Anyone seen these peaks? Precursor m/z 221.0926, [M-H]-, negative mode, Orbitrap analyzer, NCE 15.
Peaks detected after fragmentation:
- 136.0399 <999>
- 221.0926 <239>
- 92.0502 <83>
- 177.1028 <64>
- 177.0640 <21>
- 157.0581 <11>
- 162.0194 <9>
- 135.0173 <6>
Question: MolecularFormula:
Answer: C11H14N2O3
Question: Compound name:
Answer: 3-{[(propan-2-yl)carbamoyl]amino}benzoic acid
Question: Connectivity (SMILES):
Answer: CC(C)NC(=O)Nc1cccc(C(=O)O)c1
